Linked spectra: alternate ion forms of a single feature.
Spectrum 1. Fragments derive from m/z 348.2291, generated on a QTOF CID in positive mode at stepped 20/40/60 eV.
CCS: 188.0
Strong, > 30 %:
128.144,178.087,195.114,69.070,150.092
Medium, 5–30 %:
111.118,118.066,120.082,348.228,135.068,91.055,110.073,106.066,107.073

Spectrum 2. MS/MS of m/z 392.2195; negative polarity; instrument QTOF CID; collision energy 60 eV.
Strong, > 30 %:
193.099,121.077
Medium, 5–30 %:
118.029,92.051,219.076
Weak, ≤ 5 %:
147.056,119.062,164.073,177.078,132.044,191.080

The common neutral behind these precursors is 347.2218 from 348.2291 as [M+H]+; 347.2213 from 392.2195 as [M+HCOO]-.
{"formula": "C19H29N3O3", "fragments": "from the [M+HCOO]- precursor, 219.076 C11H11N2O3-, 193.099 C10H13N2O2-, 121.077 C7H9N2-, 118.029 C7H4NO-, 92.051 C6H6N-", "smiles": "COCC(=O)Nc1cccc(CNC(=O)NCC2CCC(C)CC2)c1"}
